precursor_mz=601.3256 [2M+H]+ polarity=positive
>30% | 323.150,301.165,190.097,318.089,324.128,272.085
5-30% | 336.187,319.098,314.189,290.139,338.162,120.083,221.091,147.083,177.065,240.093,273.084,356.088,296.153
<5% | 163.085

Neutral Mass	300.1586
Formula	C16H20N4O2
Fragments	301.165 C16H21N4O2+, 190.097 C10H12N3O+
Smiles	Cc1ccccc1-c1nc(CNC(=O)NC2CC(C)C2)no1
Instrument	Bruker timsTOF Pro 2
Collision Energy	stepped 20/40/60 eV
Ccs	244.8
